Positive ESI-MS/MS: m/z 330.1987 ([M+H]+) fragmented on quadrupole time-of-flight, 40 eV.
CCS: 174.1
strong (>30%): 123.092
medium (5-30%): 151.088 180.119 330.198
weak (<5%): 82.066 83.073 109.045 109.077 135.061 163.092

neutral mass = 329.1903
formula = C19H24FN3O
groups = amide; benzene ring; pyrrolidine; pyrazole; aryl fluoride
smiles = Cc1nn(C)c(C)c1CC(=O)N1CCCC1Cc1cccc(F)c1
